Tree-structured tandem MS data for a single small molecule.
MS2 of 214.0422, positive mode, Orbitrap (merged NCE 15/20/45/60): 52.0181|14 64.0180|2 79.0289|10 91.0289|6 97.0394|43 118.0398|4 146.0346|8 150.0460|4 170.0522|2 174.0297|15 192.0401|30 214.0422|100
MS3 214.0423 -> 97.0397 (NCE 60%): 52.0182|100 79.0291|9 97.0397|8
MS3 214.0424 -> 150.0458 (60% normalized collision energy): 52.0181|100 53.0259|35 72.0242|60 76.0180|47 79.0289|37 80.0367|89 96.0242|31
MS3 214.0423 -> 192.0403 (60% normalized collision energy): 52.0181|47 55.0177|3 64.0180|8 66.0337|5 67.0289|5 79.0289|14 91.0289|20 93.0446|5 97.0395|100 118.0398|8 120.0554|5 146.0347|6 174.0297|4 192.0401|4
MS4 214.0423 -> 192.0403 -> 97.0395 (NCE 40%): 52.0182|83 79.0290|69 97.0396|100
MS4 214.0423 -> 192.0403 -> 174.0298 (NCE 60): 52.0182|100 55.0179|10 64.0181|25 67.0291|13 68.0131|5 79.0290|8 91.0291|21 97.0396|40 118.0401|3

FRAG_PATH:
C8H6F2N3O2+ -(CHFO2)-> C7H5FN3+
{"adduct": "[M+H]+", "formula": "C8H5F2N3O2", "smiles": "O=C(O)c1c(C(F)F)nc2cnccn12"}
